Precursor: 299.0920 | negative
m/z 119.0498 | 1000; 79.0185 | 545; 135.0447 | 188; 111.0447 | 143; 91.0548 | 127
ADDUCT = [M-H]-
FORMULA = C17H16O5
NP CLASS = Shikimates and Phenylpropanoids; Flavonoids; Flavanones
NAME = Farrerol
SMILES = c1(O)c(C)c(O)c(C)c2c1C(=O)CC(c1ccc(O)cc1)O2
REPORTED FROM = Rhododendron dauricum, Rhododendron farrerae and 3 more
INSTRUMENT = Orbitrap ID-X
COLLISION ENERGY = NCE 60
